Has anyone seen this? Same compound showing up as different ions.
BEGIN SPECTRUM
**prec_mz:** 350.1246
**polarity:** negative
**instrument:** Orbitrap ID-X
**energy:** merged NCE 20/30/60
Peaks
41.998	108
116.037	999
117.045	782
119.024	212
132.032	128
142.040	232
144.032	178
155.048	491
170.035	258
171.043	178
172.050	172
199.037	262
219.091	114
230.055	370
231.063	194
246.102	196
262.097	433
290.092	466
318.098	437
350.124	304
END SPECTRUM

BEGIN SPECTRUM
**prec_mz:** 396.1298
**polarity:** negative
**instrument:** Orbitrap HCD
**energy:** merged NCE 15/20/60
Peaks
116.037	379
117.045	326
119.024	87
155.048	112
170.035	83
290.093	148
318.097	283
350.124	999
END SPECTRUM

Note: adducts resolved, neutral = 351.1319 from 350.1246 as [M-H]-; 351.1316 from 396.1298 as [M+HCOO]-.
Deduce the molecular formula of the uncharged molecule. C18H17N5O3. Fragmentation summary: from the [M+HCOO]- precursor, 350.124 C18H16N5O3-. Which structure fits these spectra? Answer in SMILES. COC(=O)C(Cc1ccccc1)NC(=O)c1cccc(-n2cnnn2)c1.
